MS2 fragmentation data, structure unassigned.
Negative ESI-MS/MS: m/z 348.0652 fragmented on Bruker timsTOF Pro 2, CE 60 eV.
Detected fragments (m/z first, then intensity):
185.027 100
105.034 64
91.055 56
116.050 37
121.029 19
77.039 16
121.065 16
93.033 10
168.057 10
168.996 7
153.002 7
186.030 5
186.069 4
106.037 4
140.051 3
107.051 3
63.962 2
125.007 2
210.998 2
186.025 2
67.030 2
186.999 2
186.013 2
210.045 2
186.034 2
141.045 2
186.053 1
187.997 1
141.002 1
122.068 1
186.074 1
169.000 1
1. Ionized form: [M-H]-
2. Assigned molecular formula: C13H14F3N3O3S
3. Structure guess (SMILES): COCc1ccccc1S(=O)(=O)Nc1cnn(CC(F)(F)F)c1
